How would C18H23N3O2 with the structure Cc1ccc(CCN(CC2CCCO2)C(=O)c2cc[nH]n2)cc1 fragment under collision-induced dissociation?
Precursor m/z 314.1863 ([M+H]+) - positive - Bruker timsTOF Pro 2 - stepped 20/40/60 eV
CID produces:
119.086 999 C9H11+
314.187 700 C18H24N3O2+
91.054 323 C7H7+
117.070 173 C9H9+
95.024 168 C4H3N2O+
103.055 75 C8H7+
230.129 64 C13H16N3O+
104.062 55 C8H8+
77.039 51 C6H5+
115.055 44 C9H7+
93.070 30 C7H9+
